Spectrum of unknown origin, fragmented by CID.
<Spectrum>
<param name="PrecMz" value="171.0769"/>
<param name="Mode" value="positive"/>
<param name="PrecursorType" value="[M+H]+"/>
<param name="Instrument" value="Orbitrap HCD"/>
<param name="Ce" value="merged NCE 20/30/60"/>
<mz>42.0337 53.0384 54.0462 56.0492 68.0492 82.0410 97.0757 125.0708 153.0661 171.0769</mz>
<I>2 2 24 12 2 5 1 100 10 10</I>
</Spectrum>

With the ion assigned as [M+H]+, the free molecule has mass 171.0769 - 1.0073 = 170.0696.
3 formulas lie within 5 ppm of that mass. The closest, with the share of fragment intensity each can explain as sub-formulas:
C7H10N2O3 +2.8 ppm, 100%
C4H11FN2O4 -3.9 ppm, 0%
C5H12F2N2S +4.1 ppm, 24%
m/z 125.0708 cannot arise from C5H12F2N2S, but from C7H10N2O3 it is readily C6H9N2O+.
Since C7H10N2O3 explains more fragment intensity than any rival, it was chosen (+2.8 ppm, RDBE 4).
Formulas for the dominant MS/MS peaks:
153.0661 C7H9N2O2+, loss of water (H2O)
125.0708 C6H9N2O+, loss of formic acid (or H2O + CO) (CH2O2)
82.0410 C5H6O+, loss of C2H5N2O2
56.0492 C3H6N+, loss of C4H5NO3
54.0462 C4H6+, loss of C3H5N2O3
Annotated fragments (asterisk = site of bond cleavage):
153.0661 *C(=O)CC1C(=O)N(C)N=C1C
125.0708 *CC1C(=O)N(C)N=C1C
The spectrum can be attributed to 2-(1,3-dimethyl-5-oxo-4,5-dihydro-1H-pyrazol-4-yl)acetic acid, C7H10N2O3, CC1=NN(C)C(=O)C1CC(=O)O.
